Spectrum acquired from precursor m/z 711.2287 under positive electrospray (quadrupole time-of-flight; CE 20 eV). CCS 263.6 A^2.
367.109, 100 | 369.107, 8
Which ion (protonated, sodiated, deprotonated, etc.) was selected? [2M+Na]+. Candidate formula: C18H20N2O3S.
